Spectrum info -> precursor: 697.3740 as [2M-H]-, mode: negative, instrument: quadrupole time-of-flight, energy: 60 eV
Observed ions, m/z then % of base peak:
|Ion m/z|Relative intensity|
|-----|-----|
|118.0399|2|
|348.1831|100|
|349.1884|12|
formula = C20H23N5O
smiles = Cc1cccc(CN2CCC(NC(=O)c3cccc4nn[nH]c34)CC2)c1
